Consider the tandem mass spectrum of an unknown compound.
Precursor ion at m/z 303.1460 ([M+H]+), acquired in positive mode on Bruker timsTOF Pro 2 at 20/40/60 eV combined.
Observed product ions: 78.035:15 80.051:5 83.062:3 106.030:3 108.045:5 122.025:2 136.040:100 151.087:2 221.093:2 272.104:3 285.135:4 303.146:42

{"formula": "C15H18N4O3", "smiles": "COc1ncccc1C(=O)NC1CC(O)C1n1cc(C)cn1"}
